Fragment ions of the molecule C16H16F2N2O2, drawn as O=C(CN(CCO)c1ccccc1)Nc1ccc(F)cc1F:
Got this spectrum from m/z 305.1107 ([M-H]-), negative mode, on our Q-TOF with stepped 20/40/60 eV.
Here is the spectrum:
mz,intensity,formula
88.0200,19,
108.0261,13,C6H3FN-
116.0507,2,C8H6N-
126.0360,3,
128.0319,100,C6H4F2N-
136.0208,10,C7H3FNO-
152.0513,4,C8H7FNO-
176.0717,8,C10H10NO2-
240.0708,12,C14H9FN2O-
285.1048,13,C16H14FN2O2-
305.1117,14,C16H15F2N2O2-
